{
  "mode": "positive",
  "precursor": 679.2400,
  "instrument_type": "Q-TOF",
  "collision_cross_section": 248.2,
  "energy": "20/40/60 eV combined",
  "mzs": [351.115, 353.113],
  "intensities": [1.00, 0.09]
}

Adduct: [2M+Na]+
Neutral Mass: 328.1245
Formula: C18H20N2O2S
